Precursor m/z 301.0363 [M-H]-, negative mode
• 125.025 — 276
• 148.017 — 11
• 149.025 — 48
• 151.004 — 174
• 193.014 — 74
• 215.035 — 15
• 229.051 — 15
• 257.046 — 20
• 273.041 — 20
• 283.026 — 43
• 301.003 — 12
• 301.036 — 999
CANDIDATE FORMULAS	C8H16ClFN4OS2 (-0.8 ppm), C8H7F5N4O3 (-0.8 ppm), C15H10O7 (+3.1 ppm), C10H11ClF4N2O2 (-3.1 ppm); 37 CHNOPSFCl formulas within 5 ppm
FORMULA	C15H10O7
PRECURSOR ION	C15H9O7-
FRAGMENTS	283.026 C15H7O6-; 193.014 C9H5O5-; 151.004 C7H3O4-; 149.025 C8H5O3-
CLASS	Phenylpropanoids and polyketides / Flavonoids
GROUPS	phenol, benzene ring
SMILES	O=c1c(O)c(-c2c(O)cccc2O)oc2cc(O)cc(O)c12
NAME	Viscidulin I
INSTRUMENT	Orbitrap ID-X
COLLISION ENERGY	NCE 20
